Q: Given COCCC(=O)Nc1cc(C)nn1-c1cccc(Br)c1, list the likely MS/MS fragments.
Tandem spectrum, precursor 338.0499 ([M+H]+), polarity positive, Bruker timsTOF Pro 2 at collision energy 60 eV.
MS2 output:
mz,intensity,formula
91.0423,4,
104.0503,29,
105.0576,14,
129.0580,9,
130.0662,9,
131.0610,40,
132.0691,100,
145.0767,11,
155.0613,12,C10H7N2+
156.0685,18,C10H8N2+
156.9479,3,
158.0717,7,
172.0875,5,C10H10N3+
173.0956,7,
183.9763,8,
210.9859,3,
252.0141,7,C10H11BrN3+
CCS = 165.8
